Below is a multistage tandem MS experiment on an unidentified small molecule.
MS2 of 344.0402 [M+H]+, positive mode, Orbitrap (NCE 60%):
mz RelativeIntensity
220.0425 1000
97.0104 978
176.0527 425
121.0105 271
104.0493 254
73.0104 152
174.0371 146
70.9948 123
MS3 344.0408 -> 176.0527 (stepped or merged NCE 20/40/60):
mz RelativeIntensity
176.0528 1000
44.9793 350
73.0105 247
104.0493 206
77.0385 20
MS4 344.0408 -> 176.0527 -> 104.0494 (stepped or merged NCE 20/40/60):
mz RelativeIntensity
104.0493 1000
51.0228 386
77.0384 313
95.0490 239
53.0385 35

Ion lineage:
C17H14NO3S2+ -(C7H4O3S)-> C10H10NS+
formula	C17H13NO3S2
smiles	Cc1nc(-c2ccccc2)sc1C(=O)OCC(=O)c1cccs1
